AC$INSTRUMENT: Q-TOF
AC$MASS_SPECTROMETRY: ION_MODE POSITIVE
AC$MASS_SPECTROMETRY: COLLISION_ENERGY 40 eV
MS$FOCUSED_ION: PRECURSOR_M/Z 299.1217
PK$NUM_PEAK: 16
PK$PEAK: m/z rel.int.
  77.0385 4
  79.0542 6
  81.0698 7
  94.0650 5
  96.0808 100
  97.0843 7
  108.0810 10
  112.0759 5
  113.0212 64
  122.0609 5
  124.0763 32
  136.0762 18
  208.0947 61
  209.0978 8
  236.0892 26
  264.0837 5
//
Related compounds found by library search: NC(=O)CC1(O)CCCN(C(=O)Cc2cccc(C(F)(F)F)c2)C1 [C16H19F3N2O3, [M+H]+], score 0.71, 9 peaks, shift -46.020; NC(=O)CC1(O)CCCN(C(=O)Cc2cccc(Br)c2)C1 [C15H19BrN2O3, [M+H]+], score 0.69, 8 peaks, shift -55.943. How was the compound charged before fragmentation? [M+H]+. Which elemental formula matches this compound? C11H17F3N2O4. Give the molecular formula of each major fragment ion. 208.0947 C9H13F3NO+; 113.0212 C3H4F3O+; 96.0808 C6H10N+. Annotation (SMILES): NC(=O)CC1(O)CCCN(C(=O)COCC(F)(F)F)C1.
